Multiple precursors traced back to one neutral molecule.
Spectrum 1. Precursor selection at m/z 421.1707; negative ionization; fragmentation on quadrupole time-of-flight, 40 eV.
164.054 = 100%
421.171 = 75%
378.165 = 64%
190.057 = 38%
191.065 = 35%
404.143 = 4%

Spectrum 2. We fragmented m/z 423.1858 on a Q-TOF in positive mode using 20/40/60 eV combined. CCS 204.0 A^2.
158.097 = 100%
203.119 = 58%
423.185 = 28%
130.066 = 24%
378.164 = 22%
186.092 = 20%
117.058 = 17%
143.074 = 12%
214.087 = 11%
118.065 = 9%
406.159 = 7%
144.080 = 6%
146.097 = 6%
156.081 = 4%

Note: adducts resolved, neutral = 422.1780 from 421.1707 as [M-H]-; 422.1785 from 423.1858 as [M+H]+.
Formula	C23H26N4O2S
Fragments	from the [M+H]+ precursor, 378.164 C22H24N3OS+, 203.119 C12H15N2O+, 186.092 C12H12NO+, 158.097 C11H12N+, 130.066 C9H8N+
Smiles	CC1CC(C(N)=O)c2ccccc2N1CC(=O)Nc1sc2c(c1C#N)CCCCC2
